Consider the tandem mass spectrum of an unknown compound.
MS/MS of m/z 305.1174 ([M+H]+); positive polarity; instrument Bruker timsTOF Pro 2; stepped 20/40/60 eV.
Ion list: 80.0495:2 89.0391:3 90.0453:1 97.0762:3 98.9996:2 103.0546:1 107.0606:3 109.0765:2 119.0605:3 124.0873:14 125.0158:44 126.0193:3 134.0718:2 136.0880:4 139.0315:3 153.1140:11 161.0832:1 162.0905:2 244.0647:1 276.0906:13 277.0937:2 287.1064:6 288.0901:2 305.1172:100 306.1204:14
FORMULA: C15H17ClN4O
SMILES: O=C(Cc1ccc(Cl)cc1)Nc1cn[nH]c1C1CCNC1
